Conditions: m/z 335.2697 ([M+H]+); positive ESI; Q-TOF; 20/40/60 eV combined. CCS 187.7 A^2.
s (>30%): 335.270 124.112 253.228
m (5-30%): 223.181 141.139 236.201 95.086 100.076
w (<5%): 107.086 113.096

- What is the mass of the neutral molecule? 334.2620
- Which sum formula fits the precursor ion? C20H35N2O2+
- Major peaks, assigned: 253.228 C15H29N2O+; 236.201 C15H26NO+; 223.181 C13H23N2O+; 141.139 C8H17N2+; 124.112 C8H14N+
- m/z 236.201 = C15H26NO+
- Loss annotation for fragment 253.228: C5H6O
- Composition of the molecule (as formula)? C20H34N2O2
- rdbe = 5
- Substructures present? amide, pyrrolidine
- Canonical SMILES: CC(C)(C)CCC(=O)N1CC2CCC(NC(=O)C3CCC3)CC2C1
